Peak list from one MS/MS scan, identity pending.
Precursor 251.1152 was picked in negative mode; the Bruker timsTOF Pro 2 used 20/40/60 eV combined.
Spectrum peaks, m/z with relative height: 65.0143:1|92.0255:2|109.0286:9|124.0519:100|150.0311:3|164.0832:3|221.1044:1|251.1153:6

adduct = [M-H]-
fragments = 150.0311 C6H4N3O2-; 124.0519 C5H6N3O-; 109.0286 C6H5O2-
formula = C11H16N4O3
smiles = COc1nccc(NC(=O)N(CCO)C2CC2)n1
name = 3-cyclopropyl-3-(2-hydroxyethyl)-1-(2-methoxypyrimidin-4-yl)urea
